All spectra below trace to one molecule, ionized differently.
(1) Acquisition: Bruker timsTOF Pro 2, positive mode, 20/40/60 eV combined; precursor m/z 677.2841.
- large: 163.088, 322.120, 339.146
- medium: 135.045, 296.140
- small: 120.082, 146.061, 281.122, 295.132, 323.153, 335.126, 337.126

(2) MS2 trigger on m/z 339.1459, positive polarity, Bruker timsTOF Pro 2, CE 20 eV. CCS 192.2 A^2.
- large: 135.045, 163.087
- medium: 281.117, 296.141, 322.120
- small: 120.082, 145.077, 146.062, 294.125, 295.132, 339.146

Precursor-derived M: 338.1384 from 677.2841 as [2M+H]+, 338.1386 from 339.1459 as [M+H]+.
Assigned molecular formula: C18H18N4O3
Assign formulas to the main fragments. from the [M+H]+ precursor, 322.120 C18H16N3O3+, 296.141 C17H18N3O2+, 163.087 C9H11N2O+
Predicted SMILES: COc1ccc(-c2nc(CNc3ccc(C(N)=O)c(C)c3)no2)cc1
